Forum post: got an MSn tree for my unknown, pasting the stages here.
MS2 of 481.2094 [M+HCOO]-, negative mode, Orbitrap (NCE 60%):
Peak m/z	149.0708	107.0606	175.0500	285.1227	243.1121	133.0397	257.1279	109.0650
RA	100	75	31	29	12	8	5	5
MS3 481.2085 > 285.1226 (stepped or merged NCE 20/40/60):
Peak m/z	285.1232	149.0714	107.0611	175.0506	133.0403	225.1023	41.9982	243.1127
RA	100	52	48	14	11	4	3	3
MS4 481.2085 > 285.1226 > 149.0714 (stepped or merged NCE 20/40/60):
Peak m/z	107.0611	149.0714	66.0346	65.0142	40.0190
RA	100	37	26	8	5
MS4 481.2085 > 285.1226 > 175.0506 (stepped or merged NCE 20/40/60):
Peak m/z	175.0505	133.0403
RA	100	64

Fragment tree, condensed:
C25H29N4O6- -(C9H12N2O3)-> C16H17N2O3- -(C8H8O2)-> C8H9N2O-
C25H29N4O6- -(C9H12N2O3)-> C16H17N2O3- -(C7H10O)-> C9H7N2O2-
Question: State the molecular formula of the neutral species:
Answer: C24H28N4O4
Question: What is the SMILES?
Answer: CC(=O)Nc1cccc(NC(=O)C2CCC(C(=O)Nc3cccc(NC(C)=O)c3)CC2)c1
Question: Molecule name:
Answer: N,N'-bis[3-(acetylamino)phenyl]cyclohexane-1,4-dicarboxamide
